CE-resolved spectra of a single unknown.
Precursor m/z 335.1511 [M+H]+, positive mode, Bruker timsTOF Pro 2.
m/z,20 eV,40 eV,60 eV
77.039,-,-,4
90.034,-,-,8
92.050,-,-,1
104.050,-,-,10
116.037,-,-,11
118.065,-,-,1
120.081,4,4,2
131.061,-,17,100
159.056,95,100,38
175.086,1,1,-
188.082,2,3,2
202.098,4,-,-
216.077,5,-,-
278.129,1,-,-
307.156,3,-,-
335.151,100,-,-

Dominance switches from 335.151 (C19H19N4O2+) to 131.061 (C8H7N2+) across the collision energy range.
Fragments: 159.056 C9H7N2O+; 131.061 C8H7N2+; 116.037 C7H4N2+; 104.050 C7H6N+
Formula: C19H18N4O2
Smiles: Cn1cnc2cc(C(=O)N3CCN(c4ccccc4)C(=O)C3)ccc21
